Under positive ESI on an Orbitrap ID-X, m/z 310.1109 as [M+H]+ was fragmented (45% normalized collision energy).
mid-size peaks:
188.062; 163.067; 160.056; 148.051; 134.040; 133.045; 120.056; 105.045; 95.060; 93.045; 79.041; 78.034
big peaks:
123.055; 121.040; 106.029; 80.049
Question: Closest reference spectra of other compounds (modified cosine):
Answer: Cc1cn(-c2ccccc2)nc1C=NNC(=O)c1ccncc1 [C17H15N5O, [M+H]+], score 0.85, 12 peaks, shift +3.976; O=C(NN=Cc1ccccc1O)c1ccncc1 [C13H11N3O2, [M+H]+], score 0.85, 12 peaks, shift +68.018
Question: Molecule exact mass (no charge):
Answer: 309.1026
Question: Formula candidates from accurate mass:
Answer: C18H16ClN3 (+1.1 ppm), C8H19N7O2S2 (-1.8 ppm), C16H12FN5O (+3.3 ppm), C16H20FNS2 (+4.9 ppm); 22 CHNOPSFCl formulas within 5 ppm
Question: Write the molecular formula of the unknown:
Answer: C16H12FN5O
Question: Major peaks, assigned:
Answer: 163.067 C9H8FN2+, 123.055 C6H7N2O+, 121.040 C6H5N2O+, 106.029 C6H4NO+, 80.049 C5H6N+
Question: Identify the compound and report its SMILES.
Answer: c1cc(F)ccc1-c1[nH]ncc1C=NNC(=O)c1ccncc1
